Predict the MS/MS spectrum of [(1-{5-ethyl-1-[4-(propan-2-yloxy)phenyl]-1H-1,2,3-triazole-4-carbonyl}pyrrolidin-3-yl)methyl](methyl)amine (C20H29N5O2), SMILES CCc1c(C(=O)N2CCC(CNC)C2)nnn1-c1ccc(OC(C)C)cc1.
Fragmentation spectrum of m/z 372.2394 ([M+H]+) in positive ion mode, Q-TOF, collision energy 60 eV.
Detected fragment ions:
mz,intensity
84.082,12
93.034,12
108.046,21
115.055,21
117.058,22
120.045,18
132.081,19
133.053,15
145.053,57
148.076,24
159.069,20
160.076,100
173.048,36
175.063,56
188.071,62
190.087,32
Collision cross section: 202.8
